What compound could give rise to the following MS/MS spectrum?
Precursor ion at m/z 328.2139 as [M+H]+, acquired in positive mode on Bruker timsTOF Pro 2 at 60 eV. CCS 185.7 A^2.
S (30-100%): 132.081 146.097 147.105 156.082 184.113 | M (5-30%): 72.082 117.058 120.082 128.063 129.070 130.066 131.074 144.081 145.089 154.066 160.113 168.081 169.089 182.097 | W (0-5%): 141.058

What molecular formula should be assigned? C18H25N5O
Canonical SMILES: CN(CC)C(=O)Cn1cc(CN2CCCc3cc(C)ccc32)nn1
